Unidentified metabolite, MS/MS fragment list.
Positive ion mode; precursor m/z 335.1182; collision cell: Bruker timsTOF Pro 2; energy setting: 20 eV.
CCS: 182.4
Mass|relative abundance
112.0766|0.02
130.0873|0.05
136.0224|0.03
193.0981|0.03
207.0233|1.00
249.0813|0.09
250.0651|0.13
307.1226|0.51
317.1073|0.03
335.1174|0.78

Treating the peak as [M+H]+ leaves a neutral of 335.1182 - 1.0073 = 334.1109 Da.
Of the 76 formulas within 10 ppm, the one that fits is C15H18N4O3S (+2.9 ppm, RDBE 9).
Annotated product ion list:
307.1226 C14H19N4O2S+, loss of carbon monoxide (CO)
250.0651 C11H12N3O2S+, loss of C4H7NO
249.0813 C11H13N4OS+, loss of C4H6O2
207.0233 C9H7N2O2S+, loss of C6H12N2O
193.0981 C10H13N2O2+, loss of C5H6N2OS
Annotation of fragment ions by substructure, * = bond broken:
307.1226 *NCCN(C(=O)CCc1nnc(-c2ccsc2)o1)C(*)(C)C
250.0651 *CCN(*)C(=O)CCc1nnc(-c2ccsc2)o1
207.0233 *C(=O)CCc1nnc(-c2ccsc2)o1
Formula C15H18N4O3S - structure s1ccc(-c2nnc(CCC(=O)N3CCNC(=O)C3(C)C)o2)c1.
